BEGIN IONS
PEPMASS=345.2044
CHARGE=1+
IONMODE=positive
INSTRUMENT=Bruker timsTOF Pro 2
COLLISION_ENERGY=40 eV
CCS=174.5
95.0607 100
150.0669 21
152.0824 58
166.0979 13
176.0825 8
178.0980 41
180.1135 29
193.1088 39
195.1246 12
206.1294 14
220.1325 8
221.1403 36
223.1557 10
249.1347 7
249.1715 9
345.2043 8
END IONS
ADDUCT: [M+H]+
FORMULA: C17H24N6O2
SMILES: CCOc1cc(C)nc(N2CCN(C(=O)C(C)n3cccn3)CC2)n1
